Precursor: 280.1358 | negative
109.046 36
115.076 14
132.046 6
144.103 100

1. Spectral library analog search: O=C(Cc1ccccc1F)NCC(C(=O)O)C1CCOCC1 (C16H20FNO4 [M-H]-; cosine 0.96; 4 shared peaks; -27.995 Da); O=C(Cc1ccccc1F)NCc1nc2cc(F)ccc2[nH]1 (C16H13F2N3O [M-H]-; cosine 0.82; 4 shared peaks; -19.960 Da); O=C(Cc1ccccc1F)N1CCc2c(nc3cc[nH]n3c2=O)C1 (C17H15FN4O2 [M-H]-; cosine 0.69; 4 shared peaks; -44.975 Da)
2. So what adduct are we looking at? [M-H]-
3. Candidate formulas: C15H20FNO3 (+1.3 ppm), C12H21F2NO4 (-2.8 ppm), C9H21FN5O2P (+4.9 ppm), C10H23N3O4S (+7.6 ppm); 17 CHNOPSFCl formulas within 10 ppm
4. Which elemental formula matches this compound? C15H20FNO3
5. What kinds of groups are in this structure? carboxylic acid, amide, benzene ring, aryl fluoride
6. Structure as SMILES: CCC(CC)(CNC(=O)Cc1ccccc1F)C(=O)O
7. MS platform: Bruker timsTOF Pro 2
8. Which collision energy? 40 eV
9. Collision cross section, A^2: 168.0
